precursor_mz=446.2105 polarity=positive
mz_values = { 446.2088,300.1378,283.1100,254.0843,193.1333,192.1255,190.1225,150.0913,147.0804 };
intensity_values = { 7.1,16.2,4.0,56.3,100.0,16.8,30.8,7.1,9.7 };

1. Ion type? [M+H]+
2. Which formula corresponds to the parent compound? C23H31N3O4S
3. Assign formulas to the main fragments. 300.1378 C13H22N3O3S+, 254.0843 C12H16NO3S+, 193.1333 C11H17N2O+, 192.1255 C11H16N2O+, 190.1225 C12H16NO+
4. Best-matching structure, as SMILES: COc1ccccc1N1CCN(S(=O)(=O)CCNC(=O)CCCc2ccccc2)CC1
5. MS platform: Orbitrap ID-X
6. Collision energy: NCE 30
